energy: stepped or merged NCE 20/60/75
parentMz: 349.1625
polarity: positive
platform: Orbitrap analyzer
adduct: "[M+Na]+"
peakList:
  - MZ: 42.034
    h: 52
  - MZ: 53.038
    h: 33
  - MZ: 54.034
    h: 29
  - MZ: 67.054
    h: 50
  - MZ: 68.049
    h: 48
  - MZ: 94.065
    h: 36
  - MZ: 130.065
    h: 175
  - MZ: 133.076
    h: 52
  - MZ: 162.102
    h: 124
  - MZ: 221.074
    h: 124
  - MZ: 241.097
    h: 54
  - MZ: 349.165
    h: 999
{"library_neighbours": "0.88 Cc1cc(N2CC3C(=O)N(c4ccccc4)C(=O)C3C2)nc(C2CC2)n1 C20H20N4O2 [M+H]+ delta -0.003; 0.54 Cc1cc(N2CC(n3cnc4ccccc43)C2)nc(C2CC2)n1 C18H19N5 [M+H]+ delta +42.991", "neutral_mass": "326.1743", "formula": "C18H22N4O2", "name": "2-CYCLOPENTYL-1-{3-[3-(PYRIDIN-4-YL)-1,2,4-OXADIAZOL-5-YL]PYRROLIDIN-1-YL}ETHAN-1-ONE", "smiles": "C1CCCC1CC(=O)N1CCC(c2nc(-c3ccncc3)no2)C1"}
